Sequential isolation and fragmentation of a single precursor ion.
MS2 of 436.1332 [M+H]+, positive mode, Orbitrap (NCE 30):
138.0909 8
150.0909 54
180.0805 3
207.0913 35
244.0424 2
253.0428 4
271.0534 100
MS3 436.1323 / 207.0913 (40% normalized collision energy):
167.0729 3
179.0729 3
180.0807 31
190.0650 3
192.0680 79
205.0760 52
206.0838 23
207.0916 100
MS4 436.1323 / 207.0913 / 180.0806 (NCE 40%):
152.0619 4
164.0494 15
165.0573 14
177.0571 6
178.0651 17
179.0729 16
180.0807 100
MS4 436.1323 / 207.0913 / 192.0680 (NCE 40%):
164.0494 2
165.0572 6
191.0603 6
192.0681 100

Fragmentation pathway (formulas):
C23H22N3O4S+, minus C9H11NO4S gives C14H11N2+, minus CHN gives C13H10N+
C23H22N3O4S+, minus C9H11NO4S gives C14H11N2+, minus CH3 gives C13H8N2+
FORMULA	C23H21N3O4S
SMILES	COc1ccc(C)cc1NC(=O)CN1N=C(c2ccccc2)c2ccccc2S1(=O)=O
